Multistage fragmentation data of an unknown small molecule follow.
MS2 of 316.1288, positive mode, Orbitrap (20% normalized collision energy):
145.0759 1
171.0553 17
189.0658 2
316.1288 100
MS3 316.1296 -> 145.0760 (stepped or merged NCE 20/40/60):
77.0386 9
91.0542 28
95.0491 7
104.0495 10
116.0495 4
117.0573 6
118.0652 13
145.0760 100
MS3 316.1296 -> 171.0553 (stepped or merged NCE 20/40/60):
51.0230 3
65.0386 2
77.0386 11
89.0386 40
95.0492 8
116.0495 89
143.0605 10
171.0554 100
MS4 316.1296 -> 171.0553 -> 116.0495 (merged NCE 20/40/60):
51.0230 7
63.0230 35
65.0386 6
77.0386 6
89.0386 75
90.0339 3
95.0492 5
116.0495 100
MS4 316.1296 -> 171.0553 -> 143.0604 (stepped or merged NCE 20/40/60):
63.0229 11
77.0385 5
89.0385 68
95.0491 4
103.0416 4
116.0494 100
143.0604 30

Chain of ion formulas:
C16H18N3O4+ -(C7H9NO4)-> C9H9N2+
C16H18N3O4+ -(C6H11NO3)-> C10H7N2O+ -(C2HNO)-> C8H6N+
C16H18N3O4+ -(C6H11NO3)-> C10H7N2O+ -(CO)-> C9H7N2+
State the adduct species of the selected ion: [M+H]+. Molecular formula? C16H17N3O4. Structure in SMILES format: n1cc(C(=O)N2CCOC(CC(=O)O)C2)n(-c2ccccc2)c1.
